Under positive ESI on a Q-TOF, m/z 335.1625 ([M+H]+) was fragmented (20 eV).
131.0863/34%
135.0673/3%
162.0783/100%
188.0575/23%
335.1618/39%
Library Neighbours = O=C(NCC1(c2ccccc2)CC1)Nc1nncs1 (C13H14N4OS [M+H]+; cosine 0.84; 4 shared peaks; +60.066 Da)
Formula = C18H18N6O
Precursor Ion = C18H19N6O+
Fragments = 188.0575 C8H6N5O+, 162.0783 C7H8N5+, 131.0863 C10H11+
Smiles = O=C(NCc1ccc(C2CC2)cc1)Nc1cccnc1-n1cncn1
Name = 3-[(4-cyclopropylphenyl)methyl]-1-[2-(1H-1,2,4-triazol-1-yl)pyridin-3-yl]urea
